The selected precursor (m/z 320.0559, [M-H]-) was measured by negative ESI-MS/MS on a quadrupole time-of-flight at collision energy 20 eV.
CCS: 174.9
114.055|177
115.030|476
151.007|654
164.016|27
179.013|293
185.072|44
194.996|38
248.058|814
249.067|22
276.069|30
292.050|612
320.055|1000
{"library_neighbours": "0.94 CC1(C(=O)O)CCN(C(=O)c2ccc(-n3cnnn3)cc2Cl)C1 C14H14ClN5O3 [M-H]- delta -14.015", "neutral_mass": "321.0629", "formula": "C13H12ClN5O3", "fragments": "276.069 C12H11ClN5O-; 248.058 C13H6N5O-; 179.013 C7H4ClN4-; 114.055 C5H8NO2-", "smiles": "n1ncn(-c2ccc(C(=O)N3CCC(C(=O)O)C3)c(Cl)c2)n1"}
